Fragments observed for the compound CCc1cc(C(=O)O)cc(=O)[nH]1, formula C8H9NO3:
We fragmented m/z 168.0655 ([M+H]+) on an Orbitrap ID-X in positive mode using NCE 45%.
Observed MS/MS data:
44.013	61
53.038	45
57.033	137
67.054	225
77.038	377
79.054	1000
94.065	328 = C6H8N+
95.049	453
104.049	824 = C7H6N+
105.033	195 = C7H5O+
122.060	224 = C7H8NO+
123.044	84
132.044	161 = C8H6NO+
150.055	69 = C8H8NO2+
153.042	188 = C7H7NO3+
168.066	263 = C8H10NO3+
